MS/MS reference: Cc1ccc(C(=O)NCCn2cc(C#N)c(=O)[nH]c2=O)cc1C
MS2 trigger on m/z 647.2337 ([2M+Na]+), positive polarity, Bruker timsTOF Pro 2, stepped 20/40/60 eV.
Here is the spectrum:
<Mz>133.064 183.074 183.077 198.088 335.111</Mz>
<i>46 6 5 4 100</i>
<annotation>"C9H9O+" "" "C11H12NaO+" "C11H13NNaO+" "C16H16N4NaO3+"</annotation>
CCS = 249.3
